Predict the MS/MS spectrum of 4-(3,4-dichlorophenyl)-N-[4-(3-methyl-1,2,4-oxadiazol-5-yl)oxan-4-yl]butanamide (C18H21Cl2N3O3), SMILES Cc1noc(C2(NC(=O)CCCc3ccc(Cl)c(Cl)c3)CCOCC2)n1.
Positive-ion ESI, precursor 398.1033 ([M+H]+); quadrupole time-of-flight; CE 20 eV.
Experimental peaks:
184.1087 999 C8H14N3O2+
100.0761 940 C5H10NO+
215.0031 587 C10H9Cl2O+
167.0821 425 C8H11N2O2+
398.1040 421 C18H22Cl2N3O3+
137.0711 73 C7H9N2O+
314.0713 71 C15H18Cl2NO2+
232.0287 31 C10H12Cl2NO+
